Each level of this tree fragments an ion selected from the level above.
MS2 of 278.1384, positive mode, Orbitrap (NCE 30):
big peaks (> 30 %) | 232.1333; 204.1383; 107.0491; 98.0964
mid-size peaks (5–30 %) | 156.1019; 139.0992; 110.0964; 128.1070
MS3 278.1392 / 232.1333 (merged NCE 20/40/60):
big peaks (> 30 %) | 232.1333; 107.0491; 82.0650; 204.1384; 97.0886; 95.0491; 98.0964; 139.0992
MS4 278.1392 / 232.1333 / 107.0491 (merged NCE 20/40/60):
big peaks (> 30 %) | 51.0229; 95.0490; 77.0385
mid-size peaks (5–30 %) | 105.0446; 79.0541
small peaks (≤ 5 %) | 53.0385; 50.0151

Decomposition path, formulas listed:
C15H20NO4+, minus CH2O2 gives C14H18NO2+, minus C7H11NO gives C7H7O+
adduct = [M+H]+
formula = C15H19NO4
smiles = CC1CCCN(C(=O)COc2ccccc2)C1C(=O)O
name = 3-methyl-1-(2-phenoxyacetyl)piperidine-2-carboxylic acid
